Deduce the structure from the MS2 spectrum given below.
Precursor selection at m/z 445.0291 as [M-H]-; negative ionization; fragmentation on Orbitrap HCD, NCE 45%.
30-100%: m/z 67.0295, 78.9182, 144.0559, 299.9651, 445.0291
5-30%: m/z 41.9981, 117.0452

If [M-H]- is correct, the neutral compound is 445.0291 + 1.0073 = 446.0364 Da.
Allowing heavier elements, C22H15BrN4O2 fits at -3.3 ppm (RDBE 17).
Interpreting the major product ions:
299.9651 C14H7BrNO2-, loss of C8H7N3
144.0559 C8H6N3-, loss of C14H8BrNO2
78.9182 Br-, loss of C22H14N4O2; bromide
67.0295 C3H3N2-, loss of C19H11BrN2O2
41.9981 CNO-, loss of C21H14BrN3O; cyanate
Here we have N-[4-(4-bromobenzoyl)phenyl]-6-(1H-pyrazol-1-yl)nicotinamide, C22H15BrN4O2, whose SMILES is O=C(Nc1ccc(C(=O)c2ccc(Br)cc2)cc1)c1ccc(-n2cccn2)nc1.
